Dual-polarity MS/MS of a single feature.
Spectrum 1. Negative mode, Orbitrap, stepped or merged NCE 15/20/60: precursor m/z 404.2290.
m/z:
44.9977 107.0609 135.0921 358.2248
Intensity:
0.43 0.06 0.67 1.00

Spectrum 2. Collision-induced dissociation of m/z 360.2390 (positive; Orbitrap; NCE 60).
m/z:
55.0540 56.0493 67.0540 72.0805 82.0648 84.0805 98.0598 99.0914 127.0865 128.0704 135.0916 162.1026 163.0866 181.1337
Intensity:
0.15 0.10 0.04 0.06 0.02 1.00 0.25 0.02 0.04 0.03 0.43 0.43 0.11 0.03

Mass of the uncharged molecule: 359.2308 from 404.2290 as [M+HCOO]-; 359.2317 from 360.2390 as [M+H]+.
- Elemental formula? C19H29N5O2
- Fragment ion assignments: from the [M+H]+ precursor, 162.1026 C9H12N3+; 135.0916 C8H11N2+; 98.0598 C5H8NO+; 84.0805 C5H10N+; 55.0540 C4H7+
- Proposed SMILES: C1CCCc2c(CC(=O)NC3CCCN(C(=O)N4CCCC4)C3)n[nH]c21
